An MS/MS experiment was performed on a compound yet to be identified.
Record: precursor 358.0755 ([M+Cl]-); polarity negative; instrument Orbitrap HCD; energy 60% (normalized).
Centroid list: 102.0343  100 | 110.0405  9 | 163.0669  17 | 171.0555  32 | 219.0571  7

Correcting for [M+Cl]-, the parent compound comes out at 358.0755 - 34.9694 = 323.1061 Da.
Candidate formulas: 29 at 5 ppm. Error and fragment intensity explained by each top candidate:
C13H15ClFN7 -0.2 ppm, 100%
C8H12F3N9O2 -1.6 ppm, 100%
C11H11F2N9O +2.0 ppm, 100%
C13H17N5O3S +2.7 ppm, 100%
C18H14FN3O2 -2.8 ppm, 100%
While C18H14FN3O2 and C13H15ClFN7 explain an equal share of the peaks, the assignment goes to C18H14FN3O2 (-2.8 ppm, RDBE 13).
The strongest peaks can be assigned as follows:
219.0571 C11H8FN2O2-, loss of C7H6ClN
171.0555 C10H7N2O-, loss of C8H7ClFNO
163.0669 C9H8FN2-, loss of C9H6ClNO2
110.0405 C6H5FN-, loss of C12H9ClN2O2
102.0343 C7H4N-, loss of C11H10ClFN2O2
Pretty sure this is N#Cc1ccc(C(=O)NC2CCN(c3ccc(F)cc3)C2=O)cc1 - formula checks out as C18H14FN3O2.
